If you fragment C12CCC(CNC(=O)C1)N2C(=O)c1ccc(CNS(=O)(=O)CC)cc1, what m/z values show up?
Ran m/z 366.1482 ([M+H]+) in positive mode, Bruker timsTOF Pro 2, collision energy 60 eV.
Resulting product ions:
peak_list <- data.frame(Mz = c(132.045, 106.065, 105.034, 104.050, 82.066, 77.039),
  rel_int = c(100, 2, 4, 73, 4, 20))
CCS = 178.0
